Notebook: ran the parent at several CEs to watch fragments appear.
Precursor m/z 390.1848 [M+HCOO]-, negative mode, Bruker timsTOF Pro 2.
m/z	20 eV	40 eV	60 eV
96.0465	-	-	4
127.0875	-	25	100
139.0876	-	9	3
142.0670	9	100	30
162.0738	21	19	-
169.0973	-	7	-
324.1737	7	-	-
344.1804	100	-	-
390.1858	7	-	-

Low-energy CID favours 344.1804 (C16H24F2N3O3-), whereas high-energy CID favours 127.0875 (C6H11N2O-).
1. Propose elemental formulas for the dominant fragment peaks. 344.1804 C16H24F2N3O3-; 162.0738 C7H10F2NO-; 142.0670 C7H9FNO-; 127.0875 C6H11N2O-
2. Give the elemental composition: C16H25F2N3O3
3. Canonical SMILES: C1CN(C(C)=O)CCN1C(=O)CCNC(=O)C1CCC(F)(F)CC1
